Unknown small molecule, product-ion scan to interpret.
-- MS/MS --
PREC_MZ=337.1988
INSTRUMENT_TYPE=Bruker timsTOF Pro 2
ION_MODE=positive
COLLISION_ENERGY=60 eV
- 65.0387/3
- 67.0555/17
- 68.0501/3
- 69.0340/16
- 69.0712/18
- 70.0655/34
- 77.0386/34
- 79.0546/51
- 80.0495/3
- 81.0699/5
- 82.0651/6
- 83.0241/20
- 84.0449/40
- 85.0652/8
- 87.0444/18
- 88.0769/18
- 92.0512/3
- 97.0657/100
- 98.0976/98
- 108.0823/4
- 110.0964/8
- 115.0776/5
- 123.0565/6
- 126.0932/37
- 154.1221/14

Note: [M+H]+ assumed; M = 337.1988 - 1.0073 = 336.1915 Da.
29 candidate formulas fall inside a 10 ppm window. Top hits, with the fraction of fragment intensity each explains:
C15H24N6O3 +1.6 ppm, 99%
C13H21FN10 -5.8 ppm, 95%
C13H23F3N6O +8.9 ppm, 98%
C10H22F2N10O -9.2 ppm, 98%
Of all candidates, C15H24N6O3 explains the product ions best (+1.6 ppm, RDBE 7).
Subformula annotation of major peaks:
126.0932 C7H12NO+, loss of C8H13N5O2
98.0976 C6H12N+, loss of C9H13N5O3
97.0657 C6H9O+, loss of C9H16N6O2
84.0449 C4H6NO+, loss of C11H19N5O2
79.0546 C6H7+, loss of C9H18N6O3
77.0386 C6H5+, loss of C9H20N6O3
70.0655 C4H8N+, loss of C11H17N5O3
Answer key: N-[(1-cyclopropyl-1H-1,2,3,4-tetrazol-5-yl)methyl]-2-methyl-1,8-dioxa-4-azaspiro[5.5]undecane-4-carboxamide (C15H24N6O3); SMILES CC1CN(C(=O)NCc2nnnn2C2CC2)CC2(CCCOC2)O1
